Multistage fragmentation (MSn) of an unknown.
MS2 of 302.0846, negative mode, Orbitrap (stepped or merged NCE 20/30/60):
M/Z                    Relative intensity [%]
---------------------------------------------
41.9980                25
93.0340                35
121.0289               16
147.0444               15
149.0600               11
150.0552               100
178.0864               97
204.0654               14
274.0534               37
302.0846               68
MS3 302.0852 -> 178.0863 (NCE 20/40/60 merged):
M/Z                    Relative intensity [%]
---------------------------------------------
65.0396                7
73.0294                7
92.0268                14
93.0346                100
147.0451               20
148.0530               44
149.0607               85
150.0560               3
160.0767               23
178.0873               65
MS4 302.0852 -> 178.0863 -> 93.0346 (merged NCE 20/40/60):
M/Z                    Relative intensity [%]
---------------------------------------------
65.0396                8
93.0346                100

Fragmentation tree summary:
C16H16NO3S- -(C6H4OS)-> C10H12NO2- -(C4H7NO)-> C6H5O-
Q: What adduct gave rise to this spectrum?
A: [M-H]-
Q: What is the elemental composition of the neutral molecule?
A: C16H17NO3S
Q: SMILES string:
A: O=C(Cc1cccs1)NCC1(O)CCOc2ccccc21
